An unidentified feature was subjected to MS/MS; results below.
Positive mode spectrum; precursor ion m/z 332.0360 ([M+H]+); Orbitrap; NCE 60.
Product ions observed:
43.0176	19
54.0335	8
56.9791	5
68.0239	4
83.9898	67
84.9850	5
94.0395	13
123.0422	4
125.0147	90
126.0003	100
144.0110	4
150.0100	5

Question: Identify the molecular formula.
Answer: C14H10ClN5OS
Question: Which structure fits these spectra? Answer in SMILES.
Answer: Cc1cc(-c2nn3c(Cc4ccc(Cl)cc4)nnc3s2)no1
